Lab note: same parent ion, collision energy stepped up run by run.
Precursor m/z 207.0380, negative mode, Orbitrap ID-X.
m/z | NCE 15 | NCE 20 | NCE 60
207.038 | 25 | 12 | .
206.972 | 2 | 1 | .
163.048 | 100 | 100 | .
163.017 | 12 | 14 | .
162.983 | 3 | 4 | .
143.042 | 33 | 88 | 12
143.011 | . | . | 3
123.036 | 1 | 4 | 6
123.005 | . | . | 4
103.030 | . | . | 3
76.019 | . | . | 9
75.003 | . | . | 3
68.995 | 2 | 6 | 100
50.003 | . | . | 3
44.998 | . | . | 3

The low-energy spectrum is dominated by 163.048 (C6H6F3N2-), the high-energy spectrum by 68.995 (CF3-).
- What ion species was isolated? [M-H]-
- Can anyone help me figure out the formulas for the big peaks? 163.048 C6H6F3N2-; 143.042 C6H5F2N2-; 68.995 CF3-
- What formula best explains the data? C7H7F3N2O2
- Structure, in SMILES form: Cc1cc(C(F)(F)F)nn1CC(=O)O
